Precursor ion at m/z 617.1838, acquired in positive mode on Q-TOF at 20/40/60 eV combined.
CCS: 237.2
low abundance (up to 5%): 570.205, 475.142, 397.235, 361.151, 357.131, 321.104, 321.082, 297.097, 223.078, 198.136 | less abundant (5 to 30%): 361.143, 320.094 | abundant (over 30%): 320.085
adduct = [2M+Na]+
formula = C15H14F3NO2
precursor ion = C30H28F6N2NaO4+
